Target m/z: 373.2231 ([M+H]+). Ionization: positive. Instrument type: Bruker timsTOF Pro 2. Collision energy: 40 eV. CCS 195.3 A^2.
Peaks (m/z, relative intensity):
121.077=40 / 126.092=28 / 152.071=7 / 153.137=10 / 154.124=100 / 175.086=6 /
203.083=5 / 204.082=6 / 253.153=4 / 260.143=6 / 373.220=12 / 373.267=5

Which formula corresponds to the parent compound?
C20H28N4O3
Which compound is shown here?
5-oxo-N-[3-(2-oxoazepan-1-yl)propyl]-1-[(pyridin-2-yl)methyl]pyrrolidine-3-carboxamide
SMILES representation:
c1cccc(CN2CC(C(=O)NCCCN3CCCCCC3=O)CC2=O)n1
